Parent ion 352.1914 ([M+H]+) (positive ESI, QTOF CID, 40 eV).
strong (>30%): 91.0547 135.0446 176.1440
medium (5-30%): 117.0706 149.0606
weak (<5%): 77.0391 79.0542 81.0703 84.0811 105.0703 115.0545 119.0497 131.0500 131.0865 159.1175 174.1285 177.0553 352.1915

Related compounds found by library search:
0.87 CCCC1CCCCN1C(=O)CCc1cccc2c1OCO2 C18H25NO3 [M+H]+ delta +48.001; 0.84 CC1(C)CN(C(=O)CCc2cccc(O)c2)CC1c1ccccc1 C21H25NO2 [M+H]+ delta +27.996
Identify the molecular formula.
C22H25NO3
Give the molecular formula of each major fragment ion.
177.0553 C10H9O3+; 176.1440 C12H18N+; 149.0606 C9H9O2+; 135.0446 C8H7O2+; 131.0865 C10H11+; 119.0497 C8H7O+; 117.0706 C9H9+; 91.0547 C7H7+
Q: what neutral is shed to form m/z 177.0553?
C12H17N
Key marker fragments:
91.0547 = benzyl/tropylium
What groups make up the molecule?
amide; benzene ring; pyrrolidine
Structure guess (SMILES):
O=C(CCc1cccc2c1OCO2)N1CCCC1CCc1ccccc1
Compound:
3-(1,3-dioxaindan-4-yl)-1-[2-(2-phenylethyl)pyrrolidin-1-yl]propan-1-one
